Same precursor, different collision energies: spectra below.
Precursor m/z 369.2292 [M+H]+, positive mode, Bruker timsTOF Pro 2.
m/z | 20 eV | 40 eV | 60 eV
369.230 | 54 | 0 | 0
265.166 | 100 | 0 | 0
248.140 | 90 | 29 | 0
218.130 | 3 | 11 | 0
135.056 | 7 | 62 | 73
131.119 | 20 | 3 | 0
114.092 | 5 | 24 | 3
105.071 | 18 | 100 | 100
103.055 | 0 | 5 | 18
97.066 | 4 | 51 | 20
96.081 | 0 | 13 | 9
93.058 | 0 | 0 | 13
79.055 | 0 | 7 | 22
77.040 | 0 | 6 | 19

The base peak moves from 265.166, C13H21N4O2+, at the lowest energy to 105.071, C8H9+, at the highest.
Which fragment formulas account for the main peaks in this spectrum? 265.166 C13H21N4O2+, 248.140 C13H18N3O2+, 218.130 C12H16N3O+, 135.056 C7H7N2O+, 131.119 C6H15N2O+, 114.092 C6H12NO+, 105.071 C8H9+, 103.055 C8H7+. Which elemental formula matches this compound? C21H28N4O2. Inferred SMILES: CC(NC1(CNC(=O)NCc2cccnc2)CCOCC1)c1ccccc1.
